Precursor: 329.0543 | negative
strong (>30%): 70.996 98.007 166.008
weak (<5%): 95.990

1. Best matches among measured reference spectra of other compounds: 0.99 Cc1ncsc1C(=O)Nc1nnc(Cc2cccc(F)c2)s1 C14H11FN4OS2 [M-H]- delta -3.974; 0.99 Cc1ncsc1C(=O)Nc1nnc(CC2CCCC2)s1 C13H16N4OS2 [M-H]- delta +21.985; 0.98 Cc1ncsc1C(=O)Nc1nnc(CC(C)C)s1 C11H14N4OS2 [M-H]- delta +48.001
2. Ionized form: [M-H]-
3. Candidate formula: C15H14N4OS2
4. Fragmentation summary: 98.007 C4H4NS-; 95.990 C4H2NS-
5. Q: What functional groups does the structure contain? amide; benzene ring; thiazole
6. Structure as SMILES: c1cc(C)ccc1Cc1nnc(NC(=O)c2scnc2C)s1
7. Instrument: Bruker timsTOF Pro 2
8. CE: 60 eV
9. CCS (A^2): 184.6
